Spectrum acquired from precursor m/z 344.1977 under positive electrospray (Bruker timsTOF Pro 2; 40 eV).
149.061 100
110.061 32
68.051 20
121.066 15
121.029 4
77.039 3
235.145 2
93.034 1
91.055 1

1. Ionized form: [M+H]+
2. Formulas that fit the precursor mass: C16H26FN3O4 (-0.9 ppm), C19H25N3O3 (+2.4 ppm), C14H23F2N7O (-8.1 ppm); 39 CHNOPSFCl formulas within 10 ppm
3. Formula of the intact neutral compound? C19H25N3O3
4. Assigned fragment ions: 149.061 C9H9O2+; 121.066 C8H9O+; 121.029 C7H5O2+; 110.061 C6H8NO+; 68.051 C4H6N+
5. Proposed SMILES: CCOc1cccc(C(=O)N2CCN(Cc3c(C)noc3C)CC2)c1
6. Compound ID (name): 1-[(3,5-dimethyl-1,2-oxazol-4-yl)methyl]-4-(3-ethoxybenzoyl)piperazine
